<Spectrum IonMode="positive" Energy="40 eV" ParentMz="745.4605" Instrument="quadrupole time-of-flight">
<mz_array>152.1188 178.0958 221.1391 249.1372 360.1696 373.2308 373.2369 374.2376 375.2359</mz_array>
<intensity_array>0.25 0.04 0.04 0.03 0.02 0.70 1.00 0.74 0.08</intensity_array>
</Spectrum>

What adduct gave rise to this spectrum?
[2M+H]+
Q: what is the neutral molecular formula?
C19H28N6O2
Q: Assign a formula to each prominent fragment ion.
221.1391 C11H17N4O+; 178.0958 C9H12N3O+; 152.1188 C8H14N3+
SMILES:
CC(NC(=O)N1CCCC(c2ncc[nH]2)C1)c1nc(C2CCCCC2)no1
